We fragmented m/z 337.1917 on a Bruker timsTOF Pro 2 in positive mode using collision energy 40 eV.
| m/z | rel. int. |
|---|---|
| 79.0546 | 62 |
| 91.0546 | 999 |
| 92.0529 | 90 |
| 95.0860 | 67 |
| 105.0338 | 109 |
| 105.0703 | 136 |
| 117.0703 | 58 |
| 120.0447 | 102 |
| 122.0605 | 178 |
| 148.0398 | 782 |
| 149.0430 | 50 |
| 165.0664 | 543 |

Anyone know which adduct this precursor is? [M+H]+
Predicted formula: C21H24N2O2
Structural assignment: NC(=O)c1cccc(C(=O)NCC2(c3ccccc3)CCCCC2)c1
